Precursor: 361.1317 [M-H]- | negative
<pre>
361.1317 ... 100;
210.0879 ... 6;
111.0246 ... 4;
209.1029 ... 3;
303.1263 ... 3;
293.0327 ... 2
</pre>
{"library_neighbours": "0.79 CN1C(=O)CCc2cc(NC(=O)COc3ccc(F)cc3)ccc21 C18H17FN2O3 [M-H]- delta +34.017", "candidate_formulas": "C17H19FN4O4 (-0.2 ppm), C11H27ClN4O5S (-0.3 ppm), C11H20FN8O3P (+2.7 ppm), C12H29Cl2N4O2P (-4.3 ppm), C12H22N6O5S (+4.8 ppm); 50 CHNOPSFCl formulas within 5 ppm", "formula": "C17H19FN4O4", "fragments": "303.1263 C15H16FN4O2-, 111.0246 C6H4FO-", "groups": "amide; benzene ring; morpholine; aryl fluoride", "smiles": "Cn1ncc(NC(=O)COc2ccc(F)cc2)c(N2CCOCC2)c1=O", "instrument": "Orbitrap ID-X", "collision_energy": "NCE 20"}
